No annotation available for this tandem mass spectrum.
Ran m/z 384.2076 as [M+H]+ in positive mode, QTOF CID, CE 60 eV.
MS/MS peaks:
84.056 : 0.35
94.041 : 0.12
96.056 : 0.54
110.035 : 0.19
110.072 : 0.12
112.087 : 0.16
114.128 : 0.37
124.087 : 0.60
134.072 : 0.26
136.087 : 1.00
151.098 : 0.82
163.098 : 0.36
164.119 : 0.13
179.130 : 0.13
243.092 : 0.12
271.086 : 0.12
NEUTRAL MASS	383.1991
PRECURSOR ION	C17H30N5O3S+
FRAGMENTS	163.098 C8H11N4+, 151.098 C7H11N4+, 136.087 C7H10N3+, 134.072 C7H8N3+, 124.087 C6H10N3+, 114.128 C7H16N+, 110.035 C4H4N3O+, 96.056 C4H6N3+
FORMULA	C17H29N5O3S
RDBE	6
GROUPS	lactam; sulfonamide; piperidine; pyrazole
SMILES	CCn1nccc1N1CCCC(NS(=O)(=O)N2CC(C)CC(C)C2)C1=O
